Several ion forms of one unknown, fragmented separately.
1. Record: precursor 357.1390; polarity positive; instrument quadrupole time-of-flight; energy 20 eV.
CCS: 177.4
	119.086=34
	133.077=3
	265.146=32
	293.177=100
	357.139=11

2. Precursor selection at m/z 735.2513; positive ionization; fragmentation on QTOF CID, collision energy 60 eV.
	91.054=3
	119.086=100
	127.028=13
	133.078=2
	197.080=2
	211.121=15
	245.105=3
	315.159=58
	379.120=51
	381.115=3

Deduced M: 356.1317 from 357.1390 as [M+H]+, 356.1310 from 735.2513 as [2M+Na]+.
Formula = C18H20N4O2S
Fragments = from the [M+H]+ precursor, 119.086 C9H11+
Smiles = CCn1c(-c2ccccn2)nnc1S(=O)(=O)Cc1cc(C)cc(C)c1
